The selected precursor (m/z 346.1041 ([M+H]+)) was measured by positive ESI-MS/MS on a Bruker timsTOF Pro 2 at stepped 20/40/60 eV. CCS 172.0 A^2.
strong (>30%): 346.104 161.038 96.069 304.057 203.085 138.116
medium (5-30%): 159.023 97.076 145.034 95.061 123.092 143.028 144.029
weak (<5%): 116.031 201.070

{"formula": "C14H17F2N3O3S", "smiles": "Cc1nn(C(C)C)c(C)c1S(=O)(=O)Nc1c(O)cc(F)cc1F", "name": "N-(2,4-difluoro-6-hydroxyphenyl)-3,5-dimethyl-1-(propan-2-yl)-1H-pyrazole-4-sulfonamide"}
